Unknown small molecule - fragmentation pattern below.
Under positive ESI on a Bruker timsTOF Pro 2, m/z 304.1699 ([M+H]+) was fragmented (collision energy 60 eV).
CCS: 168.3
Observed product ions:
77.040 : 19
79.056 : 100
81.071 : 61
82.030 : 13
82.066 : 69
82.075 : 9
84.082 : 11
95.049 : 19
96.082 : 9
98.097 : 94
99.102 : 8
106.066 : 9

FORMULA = C13H25N3O3S
SMILES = C=CCC(CC)NC(=O)N1CCC(CS(N)(=O)=O)CC1
